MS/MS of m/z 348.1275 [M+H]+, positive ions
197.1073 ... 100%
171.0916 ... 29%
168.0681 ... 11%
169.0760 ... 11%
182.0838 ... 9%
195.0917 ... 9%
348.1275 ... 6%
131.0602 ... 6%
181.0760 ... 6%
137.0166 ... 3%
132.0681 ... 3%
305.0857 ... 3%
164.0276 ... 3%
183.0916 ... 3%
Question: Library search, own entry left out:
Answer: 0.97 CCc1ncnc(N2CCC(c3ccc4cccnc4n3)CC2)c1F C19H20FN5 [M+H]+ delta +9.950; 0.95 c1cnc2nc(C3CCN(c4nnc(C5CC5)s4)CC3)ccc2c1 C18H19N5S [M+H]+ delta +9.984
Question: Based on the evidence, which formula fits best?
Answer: C19H17N5S
Question: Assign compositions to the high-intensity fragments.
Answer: 197.1073 C13H13N2+; 171.0916 C11H11N2+; 168.0681 C11H8N2+
Question: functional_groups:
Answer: pyridine, piperidine, thiazole
Question: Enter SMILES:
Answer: c1cnc2nc(C3CCN(c4nc5cnccc5s4)CC3)ccc2c1
Question: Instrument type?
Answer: Orbitrap ID-X
Question: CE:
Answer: 60% (normalized)
